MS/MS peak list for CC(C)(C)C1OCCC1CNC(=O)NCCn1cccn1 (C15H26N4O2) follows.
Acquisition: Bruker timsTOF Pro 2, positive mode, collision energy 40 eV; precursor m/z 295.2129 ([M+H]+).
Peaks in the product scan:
227.1757  11, 138.0673  100, 123.1178  3, 112.0880  15, 99.0561  31, 95.0611  34, 87.0557  11, 85.0654  2, 81.0703  5, 70.0291  8, 69.0452  7
Ion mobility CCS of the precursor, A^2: 174.8
